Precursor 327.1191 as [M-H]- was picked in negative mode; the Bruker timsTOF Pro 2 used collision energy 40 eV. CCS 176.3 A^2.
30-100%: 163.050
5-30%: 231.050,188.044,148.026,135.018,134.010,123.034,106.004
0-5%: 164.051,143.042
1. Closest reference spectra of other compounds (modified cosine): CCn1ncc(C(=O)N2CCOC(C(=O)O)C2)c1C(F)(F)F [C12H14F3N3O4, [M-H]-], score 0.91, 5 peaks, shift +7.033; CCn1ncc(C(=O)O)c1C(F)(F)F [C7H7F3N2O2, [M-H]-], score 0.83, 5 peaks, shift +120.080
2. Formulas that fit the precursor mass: C13H15F3N6O (+1.3 ppm), C11H20N8S2 (+3.5 ppm), C15H24N2O2S2 (-4.7 ppm), C16H22FO4P (+7.3 ppm); 59 CHNOPSFCl formulas within 10 ppm
3. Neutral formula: C13H15F3N6O
4. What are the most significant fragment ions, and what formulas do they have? 188.044 C7H5F3N3-; 163.050 C6H6F3N2-; 135.018 C4H2F3N2-; 106.004 C4N3O-
5. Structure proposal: Cc1nnc(NC(=O)c2cn(CC)nc2C(F)(F)F)n1C1CC1
